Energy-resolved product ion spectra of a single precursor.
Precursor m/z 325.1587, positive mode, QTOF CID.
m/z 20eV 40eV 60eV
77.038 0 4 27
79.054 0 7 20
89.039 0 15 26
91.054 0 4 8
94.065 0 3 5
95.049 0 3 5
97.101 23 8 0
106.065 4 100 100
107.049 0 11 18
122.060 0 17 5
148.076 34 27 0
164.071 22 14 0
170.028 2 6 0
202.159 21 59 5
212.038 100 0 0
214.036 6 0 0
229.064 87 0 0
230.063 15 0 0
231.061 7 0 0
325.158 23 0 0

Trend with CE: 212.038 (C9H10NO3S+) dominant early, 106.065 (C7H8N+) dominant late.
{"adduct": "[M+H]+", "fragments": "229.064 C9H13N2O3S+; 212.038 C9H10NO3S+; 148.076 C9H10NO+; 106.065 C7H8N+; 97.101 C7H13+; 89.039 C7H5+; 79.054 C6H7+; 77.038 C6H5+", "formula": "C16H24N2O3S", "smiles": "c1cc(CNC(C)=O)ccc1S(=O)(=O)NCC1CCCCC1"}
